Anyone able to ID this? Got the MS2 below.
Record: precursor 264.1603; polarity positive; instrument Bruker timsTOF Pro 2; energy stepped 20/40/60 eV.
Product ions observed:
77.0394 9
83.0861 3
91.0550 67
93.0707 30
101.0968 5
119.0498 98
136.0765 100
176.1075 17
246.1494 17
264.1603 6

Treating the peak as [M+H]+ leaves a neutral of 264.1603 - 1.0073 = 263.1530 Da.
Searched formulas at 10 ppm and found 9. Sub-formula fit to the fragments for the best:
C8H21N7OS +0.7 ppm, 16%
C15H21NO3 +3.3 ppm, 100%
C13H18FN5 -6.1 ppm, 37%
C9H22N5O2P +7.3 ppm, 21%
C8H18FN7O2 +9.2 ppm, 21%
m/z 136.0765 is explained by C15H21NO3 as C8H10NO+; no subformula of C13H18FN5 matches it.
C15H21NO3 is favoured by the fragmentation data (+3.3 ppm; RDBE 6).
Taking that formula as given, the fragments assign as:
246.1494 C15H20NO2+, loss of water (H2O)
176.1075 C11H14NO+, loss of C4H8O2
136.0765 C8H10NO+, loss of C7H12O2
119.0498 C8H7O+, loss of C7H15NO2
101.0968 C6H13O+, loss of C9H9NO2
93.0707 C7H9+, loss of C8H13NO3
91.0550 C7H7+, loss of C8H15NO3
83.0861 C6H11+, loss of C9H11NO3
77.0394 C6H5+, loss of C9H17NO3; phenyl
Explained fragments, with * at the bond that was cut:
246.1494 *C(=O)C(C)(C)C(C)(C)NC(=O)c1cccc(C)c1
176.1075 *C(C)(C)NC(=O)c1cccc(C)c1
136.0765 *NC(=O)c1cccc(C)c1
119.0498 *C(=O)c1cccc(C)c1
It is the C15H21NO3 compound drawn as Cc1cccc(C(=O)NC(C)(C)C(C)(C)C(=O)O)c1.
